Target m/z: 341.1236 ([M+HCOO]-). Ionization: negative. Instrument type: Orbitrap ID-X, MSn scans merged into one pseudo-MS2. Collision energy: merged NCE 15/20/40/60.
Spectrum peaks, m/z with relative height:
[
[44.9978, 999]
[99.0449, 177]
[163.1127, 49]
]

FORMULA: C15H20O6
CLASS: Pyrans / Pyranones and derivatives
SMILES: CC=C(C)C(=O)OC1C=CC(=O)OC1C=CC(O)C(C)O
NAME: Phomopsolide B
MAIN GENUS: Phomopsis
